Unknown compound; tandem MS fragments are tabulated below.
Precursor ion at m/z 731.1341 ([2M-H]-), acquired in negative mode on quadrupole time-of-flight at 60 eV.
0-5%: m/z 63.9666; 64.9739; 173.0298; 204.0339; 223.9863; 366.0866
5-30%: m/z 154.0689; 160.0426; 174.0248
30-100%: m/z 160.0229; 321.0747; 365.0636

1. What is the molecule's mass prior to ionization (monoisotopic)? 366.0708
2. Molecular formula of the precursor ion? C32H35N4O8S4-
3. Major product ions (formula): 365.0636 C16H17N2O4S2-, 204.0339 C7H10NO4S-, 160.0426 C6H10NO2S-, 160.0229 C9H6NS-
4. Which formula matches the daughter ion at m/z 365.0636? C16H17N2O4S2-
5. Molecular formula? C16H18N2O4S2
6. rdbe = 9
7. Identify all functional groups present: carboxylic acid; sulfonamide; benzene ring; piperidine; thiazole
8. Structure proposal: O=C(O)CC1CCCN(S(=O)(=O)c2csc(-c3ccccc3)n2)C1
